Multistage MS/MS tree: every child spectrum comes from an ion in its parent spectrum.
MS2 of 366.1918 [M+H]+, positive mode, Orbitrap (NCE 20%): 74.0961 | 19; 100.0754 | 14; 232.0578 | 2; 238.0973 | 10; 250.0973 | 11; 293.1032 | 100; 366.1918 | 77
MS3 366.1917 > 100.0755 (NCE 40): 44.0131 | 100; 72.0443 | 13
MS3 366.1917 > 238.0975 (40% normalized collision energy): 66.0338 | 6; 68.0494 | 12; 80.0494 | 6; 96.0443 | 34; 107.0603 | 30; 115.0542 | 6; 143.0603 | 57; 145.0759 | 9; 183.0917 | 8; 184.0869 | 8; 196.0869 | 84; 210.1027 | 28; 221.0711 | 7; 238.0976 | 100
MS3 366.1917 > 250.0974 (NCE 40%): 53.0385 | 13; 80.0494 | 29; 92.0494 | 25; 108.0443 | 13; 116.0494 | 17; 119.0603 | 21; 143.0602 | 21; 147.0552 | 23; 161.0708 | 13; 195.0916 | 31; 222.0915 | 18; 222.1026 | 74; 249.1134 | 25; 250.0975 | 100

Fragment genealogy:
C20H24N5O2+ -(C15H14N4O)-> C5H10NO+
C20H24N5O2+ -(C6H12N2O)-> C14H12N3O+
C20H24N5O2+ -(C5H12N2O)-> C15H12N3O+
- What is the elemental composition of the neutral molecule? C20H23N5O2
- Identify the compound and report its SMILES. CCN(CC)C(=O)N1CCc2nc3cc(-c4ccccc4)[nH]n3c(=O)c2C1
